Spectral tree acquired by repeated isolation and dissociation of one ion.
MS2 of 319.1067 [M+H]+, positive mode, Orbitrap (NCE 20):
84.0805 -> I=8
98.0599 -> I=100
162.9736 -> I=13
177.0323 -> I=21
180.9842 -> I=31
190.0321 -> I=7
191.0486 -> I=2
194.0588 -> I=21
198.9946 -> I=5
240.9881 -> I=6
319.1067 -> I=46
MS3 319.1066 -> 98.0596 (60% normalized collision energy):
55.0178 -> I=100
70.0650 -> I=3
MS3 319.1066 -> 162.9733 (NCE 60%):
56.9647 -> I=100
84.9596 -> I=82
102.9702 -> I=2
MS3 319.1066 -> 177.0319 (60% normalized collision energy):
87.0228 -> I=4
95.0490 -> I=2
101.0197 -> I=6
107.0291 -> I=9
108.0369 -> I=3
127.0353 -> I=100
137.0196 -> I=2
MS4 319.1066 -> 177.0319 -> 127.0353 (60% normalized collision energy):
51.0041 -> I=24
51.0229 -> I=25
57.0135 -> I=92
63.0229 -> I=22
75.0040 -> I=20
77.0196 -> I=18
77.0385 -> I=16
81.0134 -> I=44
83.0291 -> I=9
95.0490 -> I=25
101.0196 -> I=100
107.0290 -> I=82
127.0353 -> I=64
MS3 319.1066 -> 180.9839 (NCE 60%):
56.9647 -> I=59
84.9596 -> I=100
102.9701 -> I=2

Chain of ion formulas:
C14H15F4N2O2+ -(C9H7F4NO)-> C5H8NO+
C14H15F4N2O2+ -(C6H10N2O2)-> C8H5F4+ -(CF2)-> C7H5F2+
{"formula": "C14H14F4N2O2", "smiles": "O=C1CCCC(C(=O)NCc2ccc(F)cc2C(F)(F)F)N1"}
